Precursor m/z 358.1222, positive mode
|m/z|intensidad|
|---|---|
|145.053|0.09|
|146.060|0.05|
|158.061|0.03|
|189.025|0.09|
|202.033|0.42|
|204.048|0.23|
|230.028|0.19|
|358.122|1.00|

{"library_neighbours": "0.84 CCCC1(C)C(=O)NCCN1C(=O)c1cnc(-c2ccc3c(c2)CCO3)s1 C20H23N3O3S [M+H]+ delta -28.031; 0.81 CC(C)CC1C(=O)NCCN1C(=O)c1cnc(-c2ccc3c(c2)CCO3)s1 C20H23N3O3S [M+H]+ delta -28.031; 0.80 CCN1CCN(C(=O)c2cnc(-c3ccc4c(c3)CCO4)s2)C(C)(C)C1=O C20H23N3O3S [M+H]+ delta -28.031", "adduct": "[M+H]+", "formula": "C18H19N3O3S", "fragments": "230.028 C12H8NO2S+; 204.048 C11H10NOS+; 202.033 C11H8NOS+; 189.025 C10H7NOS+", "smiles": "CC1(C)C(=O)NCCN1C(=O)c1cnc(-c2ccc3c(c2)CCO3)s1", "name": "4-[2-(2,3-dihydro-1-benzofuran-5-yl)-1,3-thiazole-5-carbonyl]-3,3-dimethylpiperazin-2-one", "instrument": "Bruker timsTOF Pro 2", "collision_energy": "stepped 20/40/60 eV", "ccs": "260.6"}
